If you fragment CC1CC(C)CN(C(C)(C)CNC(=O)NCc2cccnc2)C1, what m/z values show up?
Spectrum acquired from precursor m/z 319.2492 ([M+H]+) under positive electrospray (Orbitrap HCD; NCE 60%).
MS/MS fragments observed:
peakList = [
    (55.0540, 52),
    (57.0570, 3),
    (72.0804, 100),
    (92.0491, 9),
    (93.0569, 3),
    (114.1274, 21),
    (135.0549, 48)
]
